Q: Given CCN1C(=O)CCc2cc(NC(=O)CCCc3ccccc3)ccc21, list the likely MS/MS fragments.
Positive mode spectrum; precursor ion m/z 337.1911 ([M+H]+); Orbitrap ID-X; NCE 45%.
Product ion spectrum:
91.0542 36 C7H7+
119.0854 3 C9H11+
129.0699 20 C10H9+
135.0917 3 C8H11N2+
145.0761 3 C9H9N2+
147.0805 28 C10H11O+
160.0758 7 C10H10NO+
162.0788 27 C9H10N2O+
163.0866 24 C9H11N2O+
189.1024 9 C11H13N2O+
191.1179 100 C11H15N2O+
204.0896 10 C11H12N2O2+
259.1441 5 C15H19N2O2+
295.1809 3 C19H23N2O+
309.1599 5 C19H21N2O2+
337.1911 51 C21H25N2O2+
